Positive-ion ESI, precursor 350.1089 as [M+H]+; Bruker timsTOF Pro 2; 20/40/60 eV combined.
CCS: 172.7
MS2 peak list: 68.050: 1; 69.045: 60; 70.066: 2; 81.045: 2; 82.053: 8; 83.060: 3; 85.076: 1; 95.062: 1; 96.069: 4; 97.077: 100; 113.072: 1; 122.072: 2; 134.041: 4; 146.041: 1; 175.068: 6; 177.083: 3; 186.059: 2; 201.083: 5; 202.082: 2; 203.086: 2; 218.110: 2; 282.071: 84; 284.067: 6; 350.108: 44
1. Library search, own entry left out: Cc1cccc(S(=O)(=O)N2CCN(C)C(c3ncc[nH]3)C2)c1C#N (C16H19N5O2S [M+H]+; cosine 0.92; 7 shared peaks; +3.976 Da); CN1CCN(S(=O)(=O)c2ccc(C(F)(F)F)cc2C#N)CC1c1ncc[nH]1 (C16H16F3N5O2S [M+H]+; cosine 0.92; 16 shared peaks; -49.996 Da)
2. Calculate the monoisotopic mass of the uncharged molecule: 349.1009
3. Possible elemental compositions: C15H16FN5O2S (+2.1 ppm), C14H21ClFN3O2S (-3.1 ppm), C19H21Cl2NO (+4.6 ppm), C19H18ClF2NO (-8.2 ppm), C9H21FN3O8P (-9.8 ppm); 86 CHNOPSFCl formulas within 10 ppm
4. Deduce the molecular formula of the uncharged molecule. C15H16FN5O2S
5. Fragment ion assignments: 282.071 C12H13FN3O2S+, 97.077 C5H9N2+, 83.060 C4H7N2+, 82.053 C4H6N2+, 69.045 C3H5N2+
6. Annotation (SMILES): CN1CCN(S(=O)(=O)c2ccc(F)cc2C#N)CC1c1ncc[nH]1
